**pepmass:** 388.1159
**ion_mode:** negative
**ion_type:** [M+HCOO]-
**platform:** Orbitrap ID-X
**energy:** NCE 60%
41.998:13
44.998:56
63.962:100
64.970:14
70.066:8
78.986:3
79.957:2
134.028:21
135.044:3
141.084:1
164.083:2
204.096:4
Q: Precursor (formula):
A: C13H21F3N3O5S-
Q: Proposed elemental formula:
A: C12H20F3N3O3S
Q: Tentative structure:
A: O=C(NCC1CCN(CC(F)(F)F)C1)N1CCS(=O)(=O)CC1
